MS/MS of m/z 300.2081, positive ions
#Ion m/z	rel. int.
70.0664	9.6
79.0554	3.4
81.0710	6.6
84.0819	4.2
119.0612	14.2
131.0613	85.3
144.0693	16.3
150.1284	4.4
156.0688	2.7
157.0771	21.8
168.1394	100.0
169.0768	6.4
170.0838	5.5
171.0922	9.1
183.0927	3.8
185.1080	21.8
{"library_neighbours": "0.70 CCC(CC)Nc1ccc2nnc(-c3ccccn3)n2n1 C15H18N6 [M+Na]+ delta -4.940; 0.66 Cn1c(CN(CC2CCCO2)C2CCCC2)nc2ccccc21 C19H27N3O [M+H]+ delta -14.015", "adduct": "[M+H]+", "neutral_mass": "299.1998", "formula": "C18H25N3O", "fragments": "185.1080 C12H13N2+, 171.0922 C11H11N2+, 168.1394 C10H18NO+, 157.0771 C10H9N2+, 144.0693 C9H8N2+, 131.0613 C8H7N2+, 119.0612 C7H7N2+, 70.0664 C4H8N+", "groups": "alcohol; tertiary amine; pyridine; piperidine", "smiles": "C=CCCC(O)CN1CCCC(c2c[nH]c3ncccc23)C1", "instrument": "Bruker timsTOF Pro 2", "collision_energy": "40 eV", "ccs": "179.2"}
